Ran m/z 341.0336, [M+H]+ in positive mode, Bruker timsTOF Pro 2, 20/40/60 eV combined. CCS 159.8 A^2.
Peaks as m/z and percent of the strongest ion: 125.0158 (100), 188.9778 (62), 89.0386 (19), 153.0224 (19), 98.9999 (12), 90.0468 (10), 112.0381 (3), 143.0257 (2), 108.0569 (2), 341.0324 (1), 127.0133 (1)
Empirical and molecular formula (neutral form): C12H12ClF3N2O2S. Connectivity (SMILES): Cc1ccc(Cl)c(S(=O)(=O)N(CCC#N)CC(F)(F)F)c1.
